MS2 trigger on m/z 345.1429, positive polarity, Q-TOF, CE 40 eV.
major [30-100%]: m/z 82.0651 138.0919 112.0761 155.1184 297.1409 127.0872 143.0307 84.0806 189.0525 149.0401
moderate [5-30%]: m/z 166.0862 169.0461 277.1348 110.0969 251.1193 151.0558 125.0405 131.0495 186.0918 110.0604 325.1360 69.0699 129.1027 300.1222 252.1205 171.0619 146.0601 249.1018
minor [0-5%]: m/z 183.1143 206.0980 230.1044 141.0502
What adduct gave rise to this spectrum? [M+H]+
Exact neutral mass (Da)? 344.1348
Peak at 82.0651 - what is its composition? C5H8N+
Diagnostic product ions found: 84.0806 = tetrahydropyridinium (piperidine type)
Q: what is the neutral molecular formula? C16H19F3N2O3
What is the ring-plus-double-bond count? 7
Name: 1-{2-[2-(trifluoromethyl)phenoxy]propanoyl}piperidine-4-carboxamide
Output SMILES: CC(Oc1ccccc1C(F)(F)F)C(=O)N1CCC(C(N)=O)CC1
